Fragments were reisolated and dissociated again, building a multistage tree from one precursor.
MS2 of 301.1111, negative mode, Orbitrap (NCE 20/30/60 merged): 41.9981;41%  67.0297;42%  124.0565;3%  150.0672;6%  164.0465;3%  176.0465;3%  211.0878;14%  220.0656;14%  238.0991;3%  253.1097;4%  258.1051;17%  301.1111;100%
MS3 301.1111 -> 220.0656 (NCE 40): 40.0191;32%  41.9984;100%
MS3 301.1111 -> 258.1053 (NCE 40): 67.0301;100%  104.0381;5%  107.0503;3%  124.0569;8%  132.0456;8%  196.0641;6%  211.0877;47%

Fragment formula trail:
C15H14FN4O2- -(C4H5N2)-> C11H9FN2O2-
C15H14FN4O2- -(CHNO)-> C14H13FN3O-
1. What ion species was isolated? [M-H]-
2. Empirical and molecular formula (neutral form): C15H15FN4O2
3. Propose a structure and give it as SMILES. Cc1ccc(F)c(N2C(=O)NC(C)(Cn3cccn3)C2=O)c1
